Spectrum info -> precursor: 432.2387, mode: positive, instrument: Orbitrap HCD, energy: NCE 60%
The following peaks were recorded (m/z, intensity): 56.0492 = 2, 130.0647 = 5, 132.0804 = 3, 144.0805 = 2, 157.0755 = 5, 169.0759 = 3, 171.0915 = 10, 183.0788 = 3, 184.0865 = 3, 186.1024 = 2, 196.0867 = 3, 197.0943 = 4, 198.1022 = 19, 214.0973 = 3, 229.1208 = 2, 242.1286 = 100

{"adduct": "[M+H]+", "precursor_ion": "C25H30N5O2+", "fragments": "242.1286 C14H16N3O+; 198.1022 C12H12N3+; 171.0915 C11H11N2+; 157.0755 C10H9N2+; 130.0647 C9H8N+", "formula": "C25H29N5O2", "rdbe": "14", "groups": "amide, aniline nitrogen, benzene ring, piperazine, morpholine, pyrazole", "smiles": "O=C(Cn1cc(-c2ccccc2)c(N2CCOCC2)n1)N1CCN(c2ccccc2)CC1"}
